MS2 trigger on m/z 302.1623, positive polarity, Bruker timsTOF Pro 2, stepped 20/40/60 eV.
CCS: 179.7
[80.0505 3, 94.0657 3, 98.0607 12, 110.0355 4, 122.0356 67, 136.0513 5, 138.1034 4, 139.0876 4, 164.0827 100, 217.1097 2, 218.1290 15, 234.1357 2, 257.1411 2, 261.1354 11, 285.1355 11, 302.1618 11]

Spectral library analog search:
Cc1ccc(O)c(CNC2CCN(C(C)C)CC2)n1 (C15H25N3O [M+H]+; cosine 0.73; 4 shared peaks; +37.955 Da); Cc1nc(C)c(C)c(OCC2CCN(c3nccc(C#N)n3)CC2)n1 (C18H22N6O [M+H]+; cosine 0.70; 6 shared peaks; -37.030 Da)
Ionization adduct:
[M+H]+
Formulas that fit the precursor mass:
C12H20FN5O3 (0.0 ppm), C15H19N5O2 (+3.8 ppm), C11H24FNO7 (+4.5 ppm), C10H25FN3O4P (-5.5 ppm), C10H19F4N5O (+8.1 ppm); 22 CHNOPSFCl formulas within 10 ppm
Candidate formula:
C15H19N5O2
Major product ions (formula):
285.1355 C15H17N4O2+; 164.0827 C8H10N3O+; 122.0356 C5H4N3O+
Determine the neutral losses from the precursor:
H3N (ammonia) to 285.1355
Structure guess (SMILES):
Cc1noc(C2CC2)c1NC(=O)Nc1cc(C2CC2C)n[nH]1
